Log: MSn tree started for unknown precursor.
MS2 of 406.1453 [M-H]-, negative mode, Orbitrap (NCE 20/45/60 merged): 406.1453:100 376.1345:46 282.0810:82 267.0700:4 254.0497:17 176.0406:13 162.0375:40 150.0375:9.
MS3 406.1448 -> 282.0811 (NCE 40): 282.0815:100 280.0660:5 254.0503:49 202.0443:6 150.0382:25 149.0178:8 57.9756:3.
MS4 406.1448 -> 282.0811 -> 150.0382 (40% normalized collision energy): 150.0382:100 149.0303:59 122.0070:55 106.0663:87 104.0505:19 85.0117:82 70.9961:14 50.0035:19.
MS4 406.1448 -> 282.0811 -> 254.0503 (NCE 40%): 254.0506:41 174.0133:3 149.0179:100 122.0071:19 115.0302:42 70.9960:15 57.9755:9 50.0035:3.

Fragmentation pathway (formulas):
C20H20N7OS- -(C6H8N2O)-> C14H12N5S- -(C2H4)-> C12H8N5S-
Question: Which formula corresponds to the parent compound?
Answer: C20H21N7OS
Question: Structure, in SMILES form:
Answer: Cn1cc(C(CO)Nc2nc(-c3cnccn3)nc3sc4c(c23)CCCC4)cn1
